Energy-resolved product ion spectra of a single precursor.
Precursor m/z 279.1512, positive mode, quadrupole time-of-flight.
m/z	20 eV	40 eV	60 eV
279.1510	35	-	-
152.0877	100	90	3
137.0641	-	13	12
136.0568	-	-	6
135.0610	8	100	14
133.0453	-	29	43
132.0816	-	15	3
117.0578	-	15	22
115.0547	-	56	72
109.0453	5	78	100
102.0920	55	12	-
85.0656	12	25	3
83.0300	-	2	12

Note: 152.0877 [C9H11FN+] is the top peak at low CE, replaced by 109.0453 [C7H6F+] once the energy is high.
- Precursor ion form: [M+H]+
- what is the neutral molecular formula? C15H19FN2O2
- Best-matching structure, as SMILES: O=C(NC1CCCOC1)NC1CC1c1ccccc1F
